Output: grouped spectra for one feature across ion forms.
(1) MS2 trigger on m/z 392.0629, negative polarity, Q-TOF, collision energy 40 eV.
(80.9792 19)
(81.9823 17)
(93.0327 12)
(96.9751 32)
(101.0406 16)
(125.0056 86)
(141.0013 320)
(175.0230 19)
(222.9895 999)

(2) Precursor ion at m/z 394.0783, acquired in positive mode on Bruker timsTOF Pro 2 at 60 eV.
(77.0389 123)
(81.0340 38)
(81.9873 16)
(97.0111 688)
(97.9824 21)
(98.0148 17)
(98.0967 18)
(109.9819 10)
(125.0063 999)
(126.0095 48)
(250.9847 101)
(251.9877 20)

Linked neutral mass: 393.0702 from 392.0629 as [M-H]-; 393.0710 from 394.0783 as [M+H]+
Q: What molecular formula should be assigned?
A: C18H19NO5S2
Q: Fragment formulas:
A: from the [M+H]+ precursor, 250.9847 C11H7O3S2+, 125.0063 C6H5OS+, 97.0111 C5H5S+, 81.0340 C5H5O+, 77.0389 C6H5+
Q: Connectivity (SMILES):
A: CC1C(C(=O)O)CCCN1C(=O)c1ccc(S(=O)(=O)c2ccccc2)s1
Q: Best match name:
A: rac-(2R,3R)-1-[5-(benzenesulfonyl)thiophene-2-carbonyl]-2-methylpiperidine-3-carboxylic acid
